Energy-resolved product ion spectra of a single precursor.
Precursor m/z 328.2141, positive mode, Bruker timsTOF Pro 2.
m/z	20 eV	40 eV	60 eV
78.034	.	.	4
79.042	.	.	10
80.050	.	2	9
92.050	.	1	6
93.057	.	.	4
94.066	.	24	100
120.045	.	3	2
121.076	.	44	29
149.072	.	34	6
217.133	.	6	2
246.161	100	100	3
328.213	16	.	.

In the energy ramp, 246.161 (C14H20N3O+) starts as the base peak and 94.066 (C6H8N+) ends as it.
Q: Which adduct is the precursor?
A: [M+H]+
Q: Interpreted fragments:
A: 246.161 C14H20N3O+, 149.072 C8H9N2O+, 121.076 C7H9N2+, 94.066 C6H8N+, 79.042 C5H5N+
Q: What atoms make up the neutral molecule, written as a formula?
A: C18H25N5O
Q: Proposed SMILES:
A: c1(N(C)C)cc(C(=O)N2CCCCC2Cn2cc(C)cn2)ccn1
Q: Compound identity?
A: N,N-dimethyl-4-{2-[(4-methyl-1H-pyrazol-1-yl)methyl]piperidine-1-carbonyl}pyridin-2-amine
